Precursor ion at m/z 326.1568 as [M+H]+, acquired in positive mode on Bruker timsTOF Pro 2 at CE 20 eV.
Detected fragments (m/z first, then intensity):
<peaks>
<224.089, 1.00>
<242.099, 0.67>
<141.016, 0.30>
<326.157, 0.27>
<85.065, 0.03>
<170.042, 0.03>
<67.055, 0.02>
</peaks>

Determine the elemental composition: C17H21F2NO3. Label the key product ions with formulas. 242.099 C12H14F2NO2+, 224.089 C12H12F2NO+, 141.016 C7H3F2O+, 85.065 C5H9O+. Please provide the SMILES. O=C(c1cccc(F)c1F)N1CCC(OC2CCOCC2)CC1.
